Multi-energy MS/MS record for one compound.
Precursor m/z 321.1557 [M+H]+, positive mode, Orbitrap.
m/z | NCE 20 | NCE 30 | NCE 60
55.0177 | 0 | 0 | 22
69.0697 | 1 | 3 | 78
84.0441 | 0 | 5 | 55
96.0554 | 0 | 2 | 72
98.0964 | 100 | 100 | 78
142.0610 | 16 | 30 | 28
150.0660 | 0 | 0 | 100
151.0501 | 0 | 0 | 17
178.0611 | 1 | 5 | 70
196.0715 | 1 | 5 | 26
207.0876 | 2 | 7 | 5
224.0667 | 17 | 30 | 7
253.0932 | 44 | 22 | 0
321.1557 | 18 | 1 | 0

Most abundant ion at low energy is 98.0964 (C6H12N+); at high energy it is 150.0660 (C7H8N3O+).
Question: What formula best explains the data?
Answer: C15H20N4O4
Question: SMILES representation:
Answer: C(C(=O)O)n1cc(NC(=O)C2CC(=O)N(C3CCCC3)C2)cn1
